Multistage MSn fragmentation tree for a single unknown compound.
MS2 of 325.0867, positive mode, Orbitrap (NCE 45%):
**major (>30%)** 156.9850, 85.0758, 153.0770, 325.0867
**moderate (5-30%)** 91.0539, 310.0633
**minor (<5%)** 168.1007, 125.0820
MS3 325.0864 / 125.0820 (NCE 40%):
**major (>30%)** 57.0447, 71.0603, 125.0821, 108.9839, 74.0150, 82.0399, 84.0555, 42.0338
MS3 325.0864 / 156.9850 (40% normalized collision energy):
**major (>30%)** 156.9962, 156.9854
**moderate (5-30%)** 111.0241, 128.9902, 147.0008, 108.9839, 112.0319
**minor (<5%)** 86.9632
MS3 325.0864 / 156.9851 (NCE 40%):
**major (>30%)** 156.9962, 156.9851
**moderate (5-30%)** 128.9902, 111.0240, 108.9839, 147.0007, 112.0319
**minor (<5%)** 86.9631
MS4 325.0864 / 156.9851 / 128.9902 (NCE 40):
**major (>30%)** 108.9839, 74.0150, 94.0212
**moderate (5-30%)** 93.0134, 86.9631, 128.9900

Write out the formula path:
C14H15ClFN4O2+, minus C9H6ClFO2 gives C5H9N4+
C14H15ClFN4O2+, minus C7H12N4O gives C7H3ClFO+, minus CO gives C6H3ClF+
{"adduct": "[M+H]+", "formula": "C14H14ClFN4O2", "smiles": "COc1ncc(NC(=O)c2ccc(F)cc2Cl)c(N(C)C)n1"}
